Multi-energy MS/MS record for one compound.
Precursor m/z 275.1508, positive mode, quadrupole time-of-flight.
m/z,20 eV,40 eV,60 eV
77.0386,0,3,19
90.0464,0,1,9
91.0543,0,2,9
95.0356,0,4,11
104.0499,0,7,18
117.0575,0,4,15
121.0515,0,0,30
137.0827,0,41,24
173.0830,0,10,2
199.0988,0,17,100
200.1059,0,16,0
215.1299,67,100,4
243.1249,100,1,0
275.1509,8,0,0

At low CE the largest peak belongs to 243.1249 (C13H15N4O+); by high CE, 199.0988 (C11H11N4+) is largest.
{"adduct": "[M+H]+", "fragments": "243.1249 C13H15N4O+; 215.1299 C12H15N4+; 199.0988 C11H11N4+; 137.0827 C6H9N4+; 121.0515 C5H5N4+; 117.0575 C8H7N+; 104.0499 C7H6N+; 95.0356 C3H3N4+", "formula": "C14H18N4O2", "smiles": "COC(C(=O)Nc1nnc(C(C)C)[nH]1)c1ccccc1", "name": "2-methoxy-2-phenyl-N-[5-(propan-2-yl)-4H-1,2,4-triazol-3-yl]acetamide"}
